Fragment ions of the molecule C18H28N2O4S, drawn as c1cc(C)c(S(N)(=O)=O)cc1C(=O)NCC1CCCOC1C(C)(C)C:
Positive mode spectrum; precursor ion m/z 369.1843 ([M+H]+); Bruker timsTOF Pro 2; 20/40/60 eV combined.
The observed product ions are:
198.0226;999 [C8H8NO3S+] 369.1847;522 [C18H29N2O4S+] 155.1437;399 [C10H19O+] 215.0493;314 180.9961;209 [C8H5O3S+] 151.9932;152 [C7H4O2S+] 117.0338;129 [C8H5O+] 153.0006;116 [C7H5O2S+] 134.0604;114 [C8H8NO+] 81.0700;109 [C6H9+] 99.0805;105 [C6H11O+] 134.9903;94 [C7H3OS+] 71.0493;93 [C4H7O+] 227.0491;91 89.0385;82 [C7H5+] 200.0201;66
CCS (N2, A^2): 188.7
